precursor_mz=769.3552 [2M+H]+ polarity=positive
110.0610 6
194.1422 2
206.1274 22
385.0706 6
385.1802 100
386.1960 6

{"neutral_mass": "384.1732", "formula": "C19H24N6OS", "fragments": "385.1802 C19H25N6OS+; 206.1274 C11H16N3O+; 110.0610 C6H8NO+", "smiles": "CCc1cc2c(NCC3CC(=O)N(C)C3c3cnn(C)c3C)ncnc2s1", "instrument": "Bruker timsTOF Pro 2", "collision_energy": "40 eV", "ccs": "277.8"}
